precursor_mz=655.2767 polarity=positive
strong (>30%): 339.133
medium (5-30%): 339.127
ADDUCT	[2M+Na]+
NEUTRAL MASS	316.1423
FORMULA	C17H20N2O4
PRECURSOR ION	C34H40N4NaO8+
FRAGMENTS	339.133 C17H20N2NaO4+
INSTRUMENT	Bruker timsTOF Pro 2
COLLISION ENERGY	20 eV
CCS	245.5
